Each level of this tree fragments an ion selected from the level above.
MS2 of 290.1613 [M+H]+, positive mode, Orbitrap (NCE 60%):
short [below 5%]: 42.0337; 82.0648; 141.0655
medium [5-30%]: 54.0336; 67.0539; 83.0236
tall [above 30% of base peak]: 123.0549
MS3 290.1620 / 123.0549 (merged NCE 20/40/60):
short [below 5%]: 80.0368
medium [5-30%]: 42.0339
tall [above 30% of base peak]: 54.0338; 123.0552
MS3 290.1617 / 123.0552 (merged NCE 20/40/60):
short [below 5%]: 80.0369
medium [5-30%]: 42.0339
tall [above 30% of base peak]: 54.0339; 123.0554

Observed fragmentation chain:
C14H20N5O2+, minus C8H13N3O gives C6H7N2O+
C14H20N5O2+, minus C8H13N3O gives C6H7N2O+
FORMULA: C14H19N5O2
NAME: 1-(1,3-dimethyl-1H-pyrazole-5-carbonyl)-4-(3-methyl-1,2,4-oxadiazol-5-yl)piperidine
SMILES: Cc1cc(C(=O)N2CCC(c3nc(C)no3)CC2)n(C)n1
